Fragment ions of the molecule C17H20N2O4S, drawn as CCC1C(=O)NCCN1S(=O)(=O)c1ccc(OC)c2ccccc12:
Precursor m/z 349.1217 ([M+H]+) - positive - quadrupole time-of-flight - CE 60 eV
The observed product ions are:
abundant [over 30%]: 114.0468, 127.0546, 142.0420, 145.0652, 157.0653, 173.0601
less abundant [5 to 30%]: 91.0547, 102.0473, 115.0542, 117.0702, 130.0419, 174.0141
